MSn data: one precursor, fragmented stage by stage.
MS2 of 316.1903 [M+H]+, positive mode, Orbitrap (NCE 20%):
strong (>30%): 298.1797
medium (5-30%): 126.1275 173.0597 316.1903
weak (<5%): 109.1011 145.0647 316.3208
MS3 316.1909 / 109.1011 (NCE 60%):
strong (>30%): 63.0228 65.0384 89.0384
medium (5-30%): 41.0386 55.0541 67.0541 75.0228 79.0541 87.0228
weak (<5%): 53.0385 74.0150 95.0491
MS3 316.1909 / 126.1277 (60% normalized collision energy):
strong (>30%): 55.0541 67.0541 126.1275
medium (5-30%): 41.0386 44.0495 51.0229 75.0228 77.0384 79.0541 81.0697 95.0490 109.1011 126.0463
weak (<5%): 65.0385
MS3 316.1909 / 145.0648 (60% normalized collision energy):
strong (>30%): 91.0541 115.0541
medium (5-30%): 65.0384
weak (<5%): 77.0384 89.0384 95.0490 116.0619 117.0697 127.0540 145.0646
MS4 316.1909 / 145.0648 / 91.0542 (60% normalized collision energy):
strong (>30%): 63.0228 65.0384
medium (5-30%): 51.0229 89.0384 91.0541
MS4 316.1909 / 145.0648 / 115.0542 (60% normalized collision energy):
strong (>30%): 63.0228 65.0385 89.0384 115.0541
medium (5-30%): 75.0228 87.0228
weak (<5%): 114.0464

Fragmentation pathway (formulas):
C19H26NO3+, minus C11H13NO3 gives C8H13+
C19H26NO3+, minus C11H10O3 gives C8H16N+
C19H26NO3+, minus C9H17NO2 gives C10H9O+, minus C3H2O gives C7H7+
C19H26NO3+, minus C9H17NO2 gives C10H9O+, minus CH2O gives C9H7+
{"formula": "C19H25NO3", "class": "Phenylpropanoids and polyketides > Phenylpropanoic acids", "name": "Mitiglinide", "smiles": "O=C(O)C(CC(=O)N1CC2CCCCC2C1)Cc1ccccc1"}
